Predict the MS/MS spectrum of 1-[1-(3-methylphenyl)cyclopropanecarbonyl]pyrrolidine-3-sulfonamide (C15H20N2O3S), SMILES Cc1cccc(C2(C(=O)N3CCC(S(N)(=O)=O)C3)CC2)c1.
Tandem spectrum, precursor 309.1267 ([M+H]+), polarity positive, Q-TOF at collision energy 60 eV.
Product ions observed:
mz:77.039 int:2 | mz:91.055 int:100 | mz:103.054 int:4 | mz:105.070 int:13 | mz:115.055 int:49 | mz:116.062 int:69 | mz:127.054 int:3 | mz:128.063 int:8 | mz:129.070 int:21 | mz:131.086 int:24
